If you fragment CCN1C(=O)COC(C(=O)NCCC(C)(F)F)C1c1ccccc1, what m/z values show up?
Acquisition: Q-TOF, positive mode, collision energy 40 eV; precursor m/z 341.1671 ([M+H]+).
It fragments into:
abundant: 86.0601 [C4H8NO+]
less abundant: 91.0540 [C7H7+], 105.0703 [C8H9+], 114.0553 [C5H8NO2+], 117.0702 [C9H9+], 118.0651 [C8H8N+], 130.0653 [C9H8N+], 133.0654, 134.0965 [C9H12N+], 148.1128, 173.0210, 204.1019 [C12H14NO2+]
CCS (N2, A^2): 177.1
